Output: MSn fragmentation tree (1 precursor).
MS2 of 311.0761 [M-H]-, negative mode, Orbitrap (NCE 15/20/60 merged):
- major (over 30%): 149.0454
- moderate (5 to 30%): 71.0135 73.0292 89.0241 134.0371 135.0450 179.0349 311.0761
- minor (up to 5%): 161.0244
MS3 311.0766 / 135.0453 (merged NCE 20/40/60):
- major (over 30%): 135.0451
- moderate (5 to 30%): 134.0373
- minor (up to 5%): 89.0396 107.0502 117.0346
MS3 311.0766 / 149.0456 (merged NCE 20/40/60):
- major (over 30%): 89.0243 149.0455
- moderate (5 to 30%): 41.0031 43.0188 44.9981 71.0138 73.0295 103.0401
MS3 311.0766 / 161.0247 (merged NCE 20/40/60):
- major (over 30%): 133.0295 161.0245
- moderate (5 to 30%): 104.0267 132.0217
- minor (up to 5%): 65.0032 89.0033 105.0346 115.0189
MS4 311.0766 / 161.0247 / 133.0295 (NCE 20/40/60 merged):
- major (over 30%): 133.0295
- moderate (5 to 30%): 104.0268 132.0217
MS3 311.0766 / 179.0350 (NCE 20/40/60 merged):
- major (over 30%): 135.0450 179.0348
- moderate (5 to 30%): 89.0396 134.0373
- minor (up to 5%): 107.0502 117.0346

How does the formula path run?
C14H15O8-, minus C6H8O6 gives C8H7O2-
C14H15O8-, minus C9H6O3 gives C5H9O5-
C14H15O8-, minus C5H10O5 gives C9H5O3-, minus CO gives C8H5O2-
C14H15O8-, minus C5H8O4 gives C9H7O4-
Anyone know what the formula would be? C14H16O8
Class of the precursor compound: Cinnamic acids and derivatives / Hydroxycinnamic acids and derivatives
Biosynthetic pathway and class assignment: Shikimates and Phenylpropanoids / Phenylpropanoids (C6-C3)
Proposed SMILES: CC(OC(=O)C=Cc1ccc(O)c(O)c1)(C(=O)O)C(O)CO
Title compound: (2S,3S)-2-[(E)-3-(3,4-dihydroxyphenyl)prop-2-enoyl]oxy-3,4-dihydroxy-2-methylbutanoic acid
It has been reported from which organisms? Bidens pilosa
